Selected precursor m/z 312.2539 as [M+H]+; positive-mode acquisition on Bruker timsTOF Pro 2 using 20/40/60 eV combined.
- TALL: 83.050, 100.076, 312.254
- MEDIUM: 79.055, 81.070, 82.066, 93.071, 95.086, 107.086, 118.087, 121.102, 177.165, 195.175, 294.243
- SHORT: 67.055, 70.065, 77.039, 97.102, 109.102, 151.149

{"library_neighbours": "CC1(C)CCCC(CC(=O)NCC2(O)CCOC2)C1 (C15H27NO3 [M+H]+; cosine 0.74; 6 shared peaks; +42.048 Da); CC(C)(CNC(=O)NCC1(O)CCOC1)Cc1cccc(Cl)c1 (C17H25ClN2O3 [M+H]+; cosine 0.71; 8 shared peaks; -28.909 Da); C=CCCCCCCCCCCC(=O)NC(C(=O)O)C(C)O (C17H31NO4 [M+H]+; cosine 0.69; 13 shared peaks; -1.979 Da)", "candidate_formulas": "C18H33NO3 (+1.9 ppm), C16H30FN5 (-6.1 ppm), C11H30FN7O2 (+6.8 ppm); 5 CHNOPSFCl formulas within 10 ppm", "formula": "C18H33NO3", "smiles": "CCC(C)(C)C1CCC(CC(=O)NCC2(O)CCOC2)CC1", "name": "N-[(3-hydroxyoxolan-3-yl)methyl]-2-[4-(2-methylbutan-2-yl)cyclohexyl]acetamide"}
